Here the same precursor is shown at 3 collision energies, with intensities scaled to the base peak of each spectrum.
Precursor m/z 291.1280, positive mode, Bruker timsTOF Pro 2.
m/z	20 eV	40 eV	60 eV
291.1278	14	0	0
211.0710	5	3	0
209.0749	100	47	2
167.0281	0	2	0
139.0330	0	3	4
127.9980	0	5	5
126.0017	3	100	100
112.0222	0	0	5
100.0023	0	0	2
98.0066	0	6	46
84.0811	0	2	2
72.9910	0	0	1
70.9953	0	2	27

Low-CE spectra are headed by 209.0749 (C10H13N2OS+); high-CE spectra are headed by 126.0017 (C5H4NOS+).
Precursor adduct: [M+H]+. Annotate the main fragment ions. 209.0749 C10H13N2OS+, 126.0017 C5H4NOS+, 98.0066 C4H4NS+. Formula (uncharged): C14H18N4OS. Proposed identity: 4-methyl-5-{2-[(4-methyl-1H-pyrazol-1-yl)methyl]pyrrolidine-1-carbonyl}-1,3-thiazole. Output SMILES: Cc1cnn(CC2CCCN2C(=O)c2scnc2C)c1.
